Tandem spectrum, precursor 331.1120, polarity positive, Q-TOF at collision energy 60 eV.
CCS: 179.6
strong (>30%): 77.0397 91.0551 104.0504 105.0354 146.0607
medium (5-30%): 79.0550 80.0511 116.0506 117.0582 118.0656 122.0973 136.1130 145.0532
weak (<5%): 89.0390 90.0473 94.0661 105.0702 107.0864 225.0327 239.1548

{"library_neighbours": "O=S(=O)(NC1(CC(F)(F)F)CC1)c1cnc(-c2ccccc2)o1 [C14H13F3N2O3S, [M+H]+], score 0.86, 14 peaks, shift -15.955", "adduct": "[M+H]+", "candidate_formulas": "C17H18N2O3S (+2.8 ppm), C16H21Cl2FN2 (-5.6 ppm), C13H24ClFO4S (-6.2 ppm); 74 CHNOPSFCl formulas within 10 ppm", "formula": "C17H18N2O3S", "diagnostic_ions": "77.0397 = phenyl", "smiles": "c1ccccc1-c1ncc(S(=O)(=O)N2CC3CC4CC3C2C4)o1"}
